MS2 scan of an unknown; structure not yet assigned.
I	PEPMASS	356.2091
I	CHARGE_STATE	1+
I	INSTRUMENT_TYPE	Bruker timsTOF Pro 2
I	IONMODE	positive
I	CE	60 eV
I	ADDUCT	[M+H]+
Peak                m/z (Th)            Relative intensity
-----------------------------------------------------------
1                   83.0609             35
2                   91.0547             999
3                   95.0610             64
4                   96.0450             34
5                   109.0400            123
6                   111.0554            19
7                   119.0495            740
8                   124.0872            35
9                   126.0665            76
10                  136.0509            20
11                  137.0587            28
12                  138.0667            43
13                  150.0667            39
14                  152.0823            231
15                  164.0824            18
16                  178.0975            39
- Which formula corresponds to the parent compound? C19H25N5O2
- Which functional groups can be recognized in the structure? amide, methoxy, tertiary amine, aniline nitrogen, benzene ring, piperazine, pyrimidine
- Please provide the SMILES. COc1ccnc(N2CCN(Cc3cccc(C(=O)N(C)C)c3)CC2)n1
